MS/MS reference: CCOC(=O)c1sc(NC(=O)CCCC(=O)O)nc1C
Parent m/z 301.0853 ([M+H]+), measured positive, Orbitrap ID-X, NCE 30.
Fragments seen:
87.0439   13% [C4H7O2+], 115.0389   6% [C5H7O3+], 159.0223   24% [C5H7N2O2S+], 187.0537   100% [C7H11N2O2S+], 241.0642   2% [C10H13N2O3S+], 255.0437   12% [C10H11N2O4S+], 283.0754   16% [C12H15N2O4S+], 301.0857   3% [C12H17N2O5S+]
